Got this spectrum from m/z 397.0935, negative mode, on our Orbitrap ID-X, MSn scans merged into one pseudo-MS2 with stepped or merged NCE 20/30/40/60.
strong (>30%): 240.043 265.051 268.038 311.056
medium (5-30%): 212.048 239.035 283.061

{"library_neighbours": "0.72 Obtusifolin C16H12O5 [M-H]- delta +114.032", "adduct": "[M-H]-", "neutral_mass": "398.1002", "formula": "C21H18O8", "fragments": "311.056 C17H11O6-, 283.061 C16H11O5-, 268.038 C15H8O5-, 265.051 C16H9O4-, 240.043 C14H8O4-", "class": "Benzenoids / Naphthacenes", "np_class": "Polyketides; Polycyclic aromatic polyketides", "smiles": "COc1cccc2c1C(=O)c1c(O)c3c(c(O)c1C2=O)CC(O)(C(C)=O)CC3O", "name": "Daunomycinone"}
